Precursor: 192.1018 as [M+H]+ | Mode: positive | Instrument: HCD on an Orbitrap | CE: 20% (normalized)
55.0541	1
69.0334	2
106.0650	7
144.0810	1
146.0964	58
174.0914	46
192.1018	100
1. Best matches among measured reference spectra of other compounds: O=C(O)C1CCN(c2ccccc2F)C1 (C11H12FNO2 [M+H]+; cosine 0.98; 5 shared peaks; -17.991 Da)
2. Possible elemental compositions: C11H13NO2 (-0.6 ppm), C6H14ClN5 (+3.9 ppm)
3. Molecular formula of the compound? C11H13NO2
4. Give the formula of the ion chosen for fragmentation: C11H14NO2+
5. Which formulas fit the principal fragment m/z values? 174.0914 C11H12NO+, 146.0964 C10H12N+, 106.0650 C7H8N+
6. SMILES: O=C(O)C1CCN(c2ccccc2)C1
